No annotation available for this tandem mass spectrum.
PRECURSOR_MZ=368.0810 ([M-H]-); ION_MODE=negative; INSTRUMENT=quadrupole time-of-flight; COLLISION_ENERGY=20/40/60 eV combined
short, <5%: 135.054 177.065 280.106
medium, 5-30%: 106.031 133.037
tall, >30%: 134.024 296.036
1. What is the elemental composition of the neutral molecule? C19H16ClN3O3
2. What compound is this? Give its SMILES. NC(=O)CCOc1ccc(NC(=O)c2cc(Cl)cc3cccnc23)cc1
3. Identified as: N-[4-(2-carbamoylethoxy)phenyl]-6-chloroquinoline-8-carboxamide
